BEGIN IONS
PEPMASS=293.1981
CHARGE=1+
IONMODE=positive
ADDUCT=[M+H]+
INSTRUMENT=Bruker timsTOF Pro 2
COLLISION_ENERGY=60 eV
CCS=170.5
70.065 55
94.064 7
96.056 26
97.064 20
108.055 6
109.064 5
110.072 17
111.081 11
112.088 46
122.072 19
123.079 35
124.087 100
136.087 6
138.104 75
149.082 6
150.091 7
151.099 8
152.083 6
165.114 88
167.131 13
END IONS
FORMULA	C15H24N4O2
SMILES	CC(OCC1CC1)C(=O)N1CCn2c(nnc2C(C)C)C1
